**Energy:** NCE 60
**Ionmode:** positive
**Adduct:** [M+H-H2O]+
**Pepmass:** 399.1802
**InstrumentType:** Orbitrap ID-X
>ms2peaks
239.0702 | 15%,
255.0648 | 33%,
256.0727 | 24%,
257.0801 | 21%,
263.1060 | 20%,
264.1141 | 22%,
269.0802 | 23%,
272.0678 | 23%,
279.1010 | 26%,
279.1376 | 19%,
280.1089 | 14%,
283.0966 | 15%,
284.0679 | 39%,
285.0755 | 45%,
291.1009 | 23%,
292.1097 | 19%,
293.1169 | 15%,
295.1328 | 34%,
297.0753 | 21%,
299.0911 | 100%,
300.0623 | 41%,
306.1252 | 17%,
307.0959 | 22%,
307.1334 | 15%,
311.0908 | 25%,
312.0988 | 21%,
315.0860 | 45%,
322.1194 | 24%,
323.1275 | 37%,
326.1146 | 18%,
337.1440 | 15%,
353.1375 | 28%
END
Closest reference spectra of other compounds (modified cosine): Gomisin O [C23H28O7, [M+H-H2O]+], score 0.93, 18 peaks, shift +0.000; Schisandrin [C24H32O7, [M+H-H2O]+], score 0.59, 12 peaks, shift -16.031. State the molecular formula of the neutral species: C23H28O7. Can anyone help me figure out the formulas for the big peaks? 323.1275 C20H19O4+; 315.0860 C17H15O6+; 300.0623 C16H12O6+; 299.0911 C17H15O5+; 295.1328 C19H19O3+; 285.0755 C16H13O5+; 284.0679 C16H12O5+; 255.0648 C15H11O4+. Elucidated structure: OC1(C)Cc2cc(OC)c(OC)c(OC)c2-c2c(cc3c(c2OC)OCO3)CC1C. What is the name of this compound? Besigomsin. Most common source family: Schisandraceae.
